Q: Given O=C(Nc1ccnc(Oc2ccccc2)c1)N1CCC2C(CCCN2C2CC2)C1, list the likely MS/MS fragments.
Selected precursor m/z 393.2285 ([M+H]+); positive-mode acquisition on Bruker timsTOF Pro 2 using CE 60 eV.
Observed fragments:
213.067,100.0; 137.035,15.3; 126.129,11.4; 119.025,8.6; 185.072,8.1; 96.081,6.7; 124.113,6.0; 138.128,3.8; 77.039,3.5; 104.051,2.8; 143.072,2.6; 95.086,2.5; 91.055,2.5; 179.119,2.2; 115.054,2.0
